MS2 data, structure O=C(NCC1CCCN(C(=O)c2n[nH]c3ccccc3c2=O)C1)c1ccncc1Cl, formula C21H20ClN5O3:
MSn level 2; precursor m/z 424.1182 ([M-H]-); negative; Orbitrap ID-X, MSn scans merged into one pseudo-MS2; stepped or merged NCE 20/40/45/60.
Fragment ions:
<41.9983, 31>, <111.9960, 26>,
<116.0381, 8>, <145.0408, 18>,
<256.1092, 5>, <268.1092, 56>,
<311.1149, 61>, <424.1185, 100>
